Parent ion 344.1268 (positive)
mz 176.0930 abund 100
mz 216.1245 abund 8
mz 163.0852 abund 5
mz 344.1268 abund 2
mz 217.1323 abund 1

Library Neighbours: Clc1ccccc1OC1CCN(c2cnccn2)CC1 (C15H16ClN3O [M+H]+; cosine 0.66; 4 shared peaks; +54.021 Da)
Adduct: [M+H]+
Candidate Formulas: C12H23FNO7P (-0.3 ppm), C17H18ClN5O (-1.4 ppm), C12H18ClF4N5 (+2.4 ppm); 33 CHNOPSFCl formulas within 5 ppm
Formula: C17H18ClN5O
Fragments: 216.1245 C11H14N5+; 176.0930 C8H10N5+; 163.0852 C7H9N5+
Smiles: CCc1cc(N2CCC(Oc3ccc(Cl)cc3)C2)n2ncnc2n1
Name: 3-(4-chlorophenoxy)-1-{5-ethyl-[1,2,4]triazolo[1,5-a]pyrimidin-7-yl}pyrrolidine
Instrument: Orbitrap ID-X
Collision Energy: NCE 45%
